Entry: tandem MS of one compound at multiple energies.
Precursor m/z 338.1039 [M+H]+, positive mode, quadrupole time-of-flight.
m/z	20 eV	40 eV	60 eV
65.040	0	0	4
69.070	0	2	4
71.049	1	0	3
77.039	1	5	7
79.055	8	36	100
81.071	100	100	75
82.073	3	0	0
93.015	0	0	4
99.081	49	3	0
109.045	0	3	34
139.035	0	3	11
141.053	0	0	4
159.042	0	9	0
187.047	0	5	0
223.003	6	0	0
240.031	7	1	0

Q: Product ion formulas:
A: 139.035 C8H5F2+, 99.081 C6H11O+, 81.071 C6H9+
Q: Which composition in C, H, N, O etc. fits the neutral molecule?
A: C14H18F3NO3S
Q: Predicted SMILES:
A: C1CCC(NS(=O)(=O)c2ccc(CC(F)(F)F)cc2)CCO1
